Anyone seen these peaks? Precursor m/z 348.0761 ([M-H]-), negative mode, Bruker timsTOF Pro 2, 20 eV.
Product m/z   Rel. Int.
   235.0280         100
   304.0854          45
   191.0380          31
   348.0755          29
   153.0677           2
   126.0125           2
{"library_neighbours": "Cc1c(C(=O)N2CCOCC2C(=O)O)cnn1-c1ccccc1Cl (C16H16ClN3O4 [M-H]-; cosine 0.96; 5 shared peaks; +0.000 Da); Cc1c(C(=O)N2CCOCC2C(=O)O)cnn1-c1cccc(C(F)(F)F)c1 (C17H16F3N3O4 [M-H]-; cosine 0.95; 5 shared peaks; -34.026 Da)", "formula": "C16H16ClN3O4", "rdbe": "10", "smiles": "Cc1c(C(=O)N2CCOCC2C(=O)O)cnn1-c1cccc(Cl)c1"}
